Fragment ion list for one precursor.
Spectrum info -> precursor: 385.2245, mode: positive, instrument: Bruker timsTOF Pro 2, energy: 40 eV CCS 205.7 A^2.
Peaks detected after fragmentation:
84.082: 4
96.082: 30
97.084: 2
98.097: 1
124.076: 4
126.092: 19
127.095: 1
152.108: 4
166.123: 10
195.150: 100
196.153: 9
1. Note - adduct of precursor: [M+H]+
2. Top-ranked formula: C21H28N4O3
3. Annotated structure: COc1cc(-c2noc(CN3CCC(C(=O)N4CCCC4)CC3)n2)ccc1C
